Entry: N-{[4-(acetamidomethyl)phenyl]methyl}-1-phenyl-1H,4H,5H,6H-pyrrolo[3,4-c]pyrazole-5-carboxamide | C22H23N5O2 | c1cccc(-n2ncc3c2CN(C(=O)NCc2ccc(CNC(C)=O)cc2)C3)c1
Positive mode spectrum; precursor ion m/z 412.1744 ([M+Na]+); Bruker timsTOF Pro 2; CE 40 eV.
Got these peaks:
major, >30%	227.0804 [C13H11N2O2+]; 412.1740 [C22H23N5NaO2+]
moderate, 5-30%	159.0920 [C10H11N2+]; 169.0751 [C11H9N2+]
CCS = 204.8
